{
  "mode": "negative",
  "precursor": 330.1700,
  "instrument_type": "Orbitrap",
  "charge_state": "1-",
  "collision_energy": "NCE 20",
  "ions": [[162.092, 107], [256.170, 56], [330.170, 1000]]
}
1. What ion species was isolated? [M-H]-
2. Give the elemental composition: C19H25NO4
3. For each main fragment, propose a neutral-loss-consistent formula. 256.170 C17H22NO-, 162.092 C10H12NO-
4. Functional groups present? carboxylic acid, amide, benzene ring
5. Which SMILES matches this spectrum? CC(C)c1ccccc1C(=O)NC1CCOC2(C1)CC(C(=O)O)C2
